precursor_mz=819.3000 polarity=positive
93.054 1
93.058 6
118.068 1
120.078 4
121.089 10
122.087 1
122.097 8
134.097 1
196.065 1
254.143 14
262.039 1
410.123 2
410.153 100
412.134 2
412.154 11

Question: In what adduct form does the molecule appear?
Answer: [2M+H]+
Question: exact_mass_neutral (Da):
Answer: 409.1460
Question: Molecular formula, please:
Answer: C22H23N3O3S
Question: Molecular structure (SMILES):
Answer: CC(C)(CNC(=O)c1ccc(S(=O)(=O)Nc2ccccc2)cc1)c1ccncc1
Question: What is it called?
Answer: N-[2-methyl-2-(pyridin-4-yl)propyl]-4-(phenylsulfamoyl)benzamide
Question: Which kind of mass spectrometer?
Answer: Bruker timsTOF Pro 2
Question: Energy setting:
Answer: 60 eV
Question: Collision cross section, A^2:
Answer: 270.6
